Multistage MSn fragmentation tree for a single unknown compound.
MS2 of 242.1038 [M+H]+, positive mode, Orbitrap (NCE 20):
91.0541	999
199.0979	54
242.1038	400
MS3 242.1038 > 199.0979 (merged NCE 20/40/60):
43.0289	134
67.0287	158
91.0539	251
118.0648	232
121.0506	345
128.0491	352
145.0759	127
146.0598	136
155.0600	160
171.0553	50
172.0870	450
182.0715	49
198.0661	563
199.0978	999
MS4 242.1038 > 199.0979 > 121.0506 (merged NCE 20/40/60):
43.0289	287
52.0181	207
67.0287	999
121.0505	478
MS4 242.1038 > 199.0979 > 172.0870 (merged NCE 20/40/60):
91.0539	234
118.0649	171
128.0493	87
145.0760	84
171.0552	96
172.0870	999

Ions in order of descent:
C12H12N5O+ -(CHNO)-> C11H11N4+ -(C6H6)-> C5H5N4+
C12H12N5O+ -(CHNO)-> C11H11N4+ -(CHN)-> C10H10N3+
formula: C12H11N5O
smiles: Nc1nc(OCc2ccccc2)c2[nH]cnc2n1
name: o6-benzylguanine
